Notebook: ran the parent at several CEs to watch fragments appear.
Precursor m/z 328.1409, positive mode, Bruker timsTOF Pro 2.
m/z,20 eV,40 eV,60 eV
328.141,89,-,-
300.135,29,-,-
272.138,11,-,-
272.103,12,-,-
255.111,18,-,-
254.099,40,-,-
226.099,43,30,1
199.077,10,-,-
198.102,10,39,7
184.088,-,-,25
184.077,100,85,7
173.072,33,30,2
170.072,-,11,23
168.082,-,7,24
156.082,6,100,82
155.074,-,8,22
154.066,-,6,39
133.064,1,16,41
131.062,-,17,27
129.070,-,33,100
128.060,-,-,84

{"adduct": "[M+H]+", "formula": "C16H17N5O3", "smiles": "CCOC(=O)CCC12CCC(=O)N1c1ccccc1-c1nnnn12"}
